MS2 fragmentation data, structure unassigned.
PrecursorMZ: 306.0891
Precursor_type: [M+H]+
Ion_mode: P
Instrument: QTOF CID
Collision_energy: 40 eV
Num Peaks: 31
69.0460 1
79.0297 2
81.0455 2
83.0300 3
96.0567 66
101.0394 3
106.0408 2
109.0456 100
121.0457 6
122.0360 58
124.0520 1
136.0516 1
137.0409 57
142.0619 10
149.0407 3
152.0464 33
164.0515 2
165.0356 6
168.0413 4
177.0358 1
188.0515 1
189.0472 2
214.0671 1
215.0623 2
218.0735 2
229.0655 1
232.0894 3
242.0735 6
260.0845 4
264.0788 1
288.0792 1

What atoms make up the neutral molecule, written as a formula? C14H12FN3O4. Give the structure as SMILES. O=C(O)Cn1ccc(NC(=O)C2Cc3cc(F)ccc3O2)n1.
